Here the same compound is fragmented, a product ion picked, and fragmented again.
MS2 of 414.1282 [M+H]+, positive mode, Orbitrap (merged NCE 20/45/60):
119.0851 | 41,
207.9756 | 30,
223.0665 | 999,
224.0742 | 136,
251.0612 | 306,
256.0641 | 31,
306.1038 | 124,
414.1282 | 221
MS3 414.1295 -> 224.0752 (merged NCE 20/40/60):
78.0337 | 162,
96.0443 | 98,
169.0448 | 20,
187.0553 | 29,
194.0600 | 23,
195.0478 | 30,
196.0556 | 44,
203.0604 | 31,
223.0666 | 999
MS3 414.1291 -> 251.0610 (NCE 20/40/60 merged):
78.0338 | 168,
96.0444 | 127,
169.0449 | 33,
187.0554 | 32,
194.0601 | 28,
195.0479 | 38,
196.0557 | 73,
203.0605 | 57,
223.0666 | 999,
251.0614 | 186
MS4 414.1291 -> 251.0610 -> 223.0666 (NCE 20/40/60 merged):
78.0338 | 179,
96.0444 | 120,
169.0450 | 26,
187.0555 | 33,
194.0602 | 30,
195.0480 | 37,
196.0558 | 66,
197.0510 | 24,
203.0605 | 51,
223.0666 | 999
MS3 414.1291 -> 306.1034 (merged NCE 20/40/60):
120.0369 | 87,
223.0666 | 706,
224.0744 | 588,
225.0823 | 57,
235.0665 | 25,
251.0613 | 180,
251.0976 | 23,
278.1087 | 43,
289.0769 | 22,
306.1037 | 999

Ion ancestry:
C21H21FN3O3S+ -(C6H13NO2S)-> C15H8FN2O+ -(CO)-> C14H8FN2+
C21H21FN3O3S+ -(C3H8O2S)-> C18H13FN3O+
Q: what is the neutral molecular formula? C21H20FN3O3S
Suggested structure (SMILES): COC(=O)C(CCSC)NC(=O)c1cc(-c2ccccn2)nc2cc(F)ccc12
